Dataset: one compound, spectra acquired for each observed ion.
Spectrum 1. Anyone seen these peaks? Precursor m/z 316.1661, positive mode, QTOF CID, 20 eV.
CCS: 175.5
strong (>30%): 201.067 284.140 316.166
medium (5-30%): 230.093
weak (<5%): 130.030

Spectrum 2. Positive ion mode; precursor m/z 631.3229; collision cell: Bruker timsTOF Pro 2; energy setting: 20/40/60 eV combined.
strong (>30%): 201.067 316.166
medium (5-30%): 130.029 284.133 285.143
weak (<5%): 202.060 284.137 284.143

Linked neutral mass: 315.1588 from 316.1661 as [M+H]+, 315.1578 from 631.3229 as [2M+H]+
Q: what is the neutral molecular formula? C17H21N3O3
Top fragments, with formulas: from the [2M+H]+ precursor, 316.166 C17H22N3O3+, 284.137 C16H18N3O2+, 201.067 C11H9N2O2+, 130.029 C8H4NO+
Structure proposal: C(=O)(c1nn(CC)c(=O)c2ccccc12)N1CCC(OC)CC1
